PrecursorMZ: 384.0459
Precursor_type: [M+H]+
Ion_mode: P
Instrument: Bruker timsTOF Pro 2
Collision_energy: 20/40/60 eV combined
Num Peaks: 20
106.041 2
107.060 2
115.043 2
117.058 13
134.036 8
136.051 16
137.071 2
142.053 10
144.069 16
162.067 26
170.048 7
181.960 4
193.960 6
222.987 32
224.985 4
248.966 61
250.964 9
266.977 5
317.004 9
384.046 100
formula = C17H14BrN5O
rdbe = 13
smiles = O=C(Nc1cnc(C2CC2)nc1)c1cn(-c2ccc(Br)cc2)cn1
